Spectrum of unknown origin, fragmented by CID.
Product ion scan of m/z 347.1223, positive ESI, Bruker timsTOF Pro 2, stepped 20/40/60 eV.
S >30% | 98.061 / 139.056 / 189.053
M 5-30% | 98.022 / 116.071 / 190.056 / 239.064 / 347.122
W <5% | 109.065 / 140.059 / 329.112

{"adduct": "[M+H]+", "formula": "C15H17F3N2O4", "smiles": "COc1ccc(C(NC(=O)NC2CC(C(=O)O)C2)C(F)(F)F)cc1"}
